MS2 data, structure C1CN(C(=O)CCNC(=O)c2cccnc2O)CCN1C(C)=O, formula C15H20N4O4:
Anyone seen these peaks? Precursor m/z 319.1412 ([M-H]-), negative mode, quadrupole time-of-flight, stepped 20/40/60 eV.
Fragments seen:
{92.0140, 3}
{94.0304, 17}
{119.0249, 17}
{137.0354, 100}
{319.1424, 76}
CCS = 171.1
